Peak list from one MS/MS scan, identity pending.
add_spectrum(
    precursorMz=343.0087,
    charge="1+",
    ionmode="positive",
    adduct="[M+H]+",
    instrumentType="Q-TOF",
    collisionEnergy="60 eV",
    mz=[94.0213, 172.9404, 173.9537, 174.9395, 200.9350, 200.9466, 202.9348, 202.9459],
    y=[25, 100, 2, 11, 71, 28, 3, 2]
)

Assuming [M+H]+, subtracting the adduct gives 343.0087 - 1.0073 = 342.0014 Da for the neutral.
Allowing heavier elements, C13H12BrFN2O3 fits at -0.3 ppm (RDBE 8).
Diagnostic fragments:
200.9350 C7H3BrFO+, loss of C6H10N2O2
172.9404 C6H3BrF+, loss of C7H10N2O3
94.0213 C6H3F+, loss of C7H10BrN2O3
Product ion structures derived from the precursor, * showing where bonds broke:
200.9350 *C(=O)c1cc(Br)ccc1F
172.9404 *c1cc(Br)ccc1F
94.0213 *c1ccc(F)c(*)c1
Thus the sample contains 5-bromo-N-[2-(2,5-dioxopyrrolidin-1-yl)ethyl]-2-fluorobenzamide (C13H12BrFN2O3), drawn as O=C(NCCN1C(=O)CCC1=O)c1cc(Br)ccc1F.
